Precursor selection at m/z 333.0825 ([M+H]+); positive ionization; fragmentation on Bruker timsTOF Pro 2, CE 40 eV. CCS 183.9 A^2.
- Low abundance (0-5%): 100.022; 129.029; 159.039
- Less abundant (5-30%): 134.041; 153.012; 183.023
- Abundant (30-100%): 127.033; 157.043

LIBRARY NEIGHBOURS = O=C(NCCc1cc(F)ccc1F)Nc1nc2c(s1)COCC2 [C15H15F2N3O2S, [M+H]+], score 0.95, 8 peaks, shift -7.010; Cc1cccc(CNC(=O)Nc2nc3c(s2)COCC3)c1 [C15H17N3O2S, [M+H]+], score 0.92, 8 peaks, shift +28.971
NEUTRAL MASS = 332.0743
FORMULA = C15H13FN4O2S
RDBE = 11
SMILES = N#Cc1ccc(F)c(CNC(=O)Nc2nc3c(s2)COCC3)c1
NAME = 1-[(5-cyano-2-fluorophenyl)methyl]-3-{4H,6H,7H-pyrano[4,3-d][1,3]thiazol-2-yl}urea
